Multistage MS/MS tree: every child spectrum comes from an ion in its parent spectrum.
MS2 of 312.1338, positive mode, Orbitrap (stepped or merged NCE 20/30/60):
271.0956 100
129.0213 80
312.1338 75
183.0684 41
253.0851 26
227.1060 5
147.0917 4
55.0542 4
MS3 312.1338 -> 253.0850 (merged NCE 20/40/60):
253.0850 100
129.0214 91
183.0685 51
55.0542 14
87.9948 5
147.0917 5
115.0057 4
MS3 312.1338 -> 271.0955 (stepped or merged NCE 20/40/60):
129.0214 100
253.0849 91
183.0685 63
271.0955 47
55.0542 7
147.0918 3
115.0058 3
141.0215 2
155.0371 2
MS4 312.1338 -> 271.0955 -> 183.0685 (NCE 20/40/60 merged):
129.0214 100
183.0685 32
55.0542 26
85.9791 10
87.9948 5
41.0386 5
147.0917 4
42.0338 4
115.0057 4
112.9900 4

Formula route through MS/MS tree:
C12H19ClN7O+ -(CH5N3)-> C11H14ClN4O+
C12H19ClN7O+ -(C3H5)-> C9H14ClN7O+
- Ion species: [M+H]+
- So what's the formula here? C12H18ClN7O
- Predicted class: Diazines / Pyrazines
- Structure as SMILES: NC(N)=NC(=O)c1nc(Cl)c(N2CCCCCC2)nc1N
- Structure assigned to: n,n-hexamethyleneamiloride
